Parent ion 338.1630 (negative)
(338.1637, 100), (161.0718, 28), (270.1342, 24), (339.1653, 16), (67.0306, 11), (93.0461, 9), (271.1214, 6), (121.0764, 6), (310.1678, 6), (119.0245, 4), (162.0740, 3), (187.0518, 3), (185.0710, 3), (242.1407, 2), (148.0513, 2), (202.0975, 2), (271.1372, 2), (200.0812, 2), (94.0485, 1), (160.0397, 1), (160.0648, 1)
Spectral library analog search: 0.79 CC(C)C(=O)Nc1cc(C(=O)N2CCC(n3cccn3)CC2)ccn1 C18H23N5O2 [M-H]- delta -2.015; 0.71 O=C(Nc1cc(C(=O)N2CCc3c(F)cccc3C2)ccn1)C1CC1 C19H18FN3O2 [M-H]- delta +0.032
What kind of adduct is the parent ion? [M-H]-
Candidate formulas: C13H24F3N5S (-0.5 ppm), C18H21N5O2 (+2.2 ppm), C10H22F5N5O2 (+2.7 ppm), C13H22ClN9 (+4.7 ppm); 33 CHNOPSFCl formulas within 10 ppm
Give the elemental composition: C18H21N5O2
Fragment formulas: 310.1678 C17H20N5O-; 161.0718 C9H9N2O-; 121.0764 C7H9N2-; 93.0461 C5H5N2-; 67.0306 C3H3N2-
What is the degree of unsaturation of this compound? 11
Moieties: amide; pyridine; piperidine; imidazole
Give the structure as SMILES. c1cnc(NC(=O)C2CC2)cc1C(=O)N1CCC(n2ccnc2)CC1
What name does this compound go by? N-{4-[4-(1H-imidazol-1-yl)piperidine-1-carbonyl]pyridin-2-yl}cyclopropanecarboxamide
Instrument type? Bruker timsTOF Pro 2
Which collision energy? 40 eV
CCS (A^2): 184.7
